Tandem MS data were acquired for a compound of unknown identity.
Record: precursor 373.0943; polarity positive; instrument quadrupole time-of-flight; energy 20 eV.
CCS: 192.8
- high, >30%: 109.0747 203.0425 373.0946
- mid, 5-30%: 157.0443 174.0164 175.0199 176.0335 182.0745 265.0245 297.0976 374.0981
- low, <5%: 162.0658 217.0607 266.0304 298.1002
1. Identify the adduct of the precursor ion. [M+H]+
2. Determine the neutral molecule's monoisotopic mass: 372.0868
3. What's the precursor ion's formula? C15H16F3N4O2S+
4. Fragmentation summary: 297.0976 C13H15F2N4S+; 217.0607 C9H11F2N2S+; 203.0425 C8H6F3N2O+; 182.0745 C8H12N3S+; 174.0164 C7H3F3NO+; 109.0747 C6H9N2+
5. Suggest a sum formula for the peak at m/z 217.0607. C9H11F2N2S+
6. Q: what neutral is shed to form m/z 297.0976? C2HFO2
7. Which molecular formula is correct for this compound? C15H15F3N4O2S
8. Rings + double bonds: 9
9. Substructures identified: amide, pyridine, pyrazole, trifluoromethyl
10. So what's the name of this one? 3-(1-methyl-1H-pyrazol-4-yl)-4-[6-(trifluoromethyl)pyridine-3-carbonyl]-1lambda4-thiomorpholin-1-one
11. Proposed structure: Cn1cc(C2CS(=O)CCN2C(=O)c2ccc(C(F)(F)F)nc2)cn1
